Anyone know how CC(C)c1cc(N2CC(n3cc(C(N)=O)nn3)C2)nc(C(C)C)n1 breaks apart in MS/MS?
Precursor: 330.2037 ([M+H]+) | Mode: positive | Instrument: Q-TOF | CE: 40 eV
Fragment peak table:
121.077 <15%> (C7H9N2+)
123.056 <11%>
149.108 <34%> (C9H13N2+)
163.124 <13%> (C10H15N2+)
164.127 <44%>
165.131 <48%>
176.123 <19%>
177.138 <69%> (C11H17N2+)
180.151 <82%> (C10H18N3+)
188.124 <12%>
191.155 <76%> (C12H19N2+)
192.153 <92%>
202.139 <12%>
203.152 <48%>
204.151 <92%> (C12H18N3+)
218.166 <100%> (C13H20N3+)
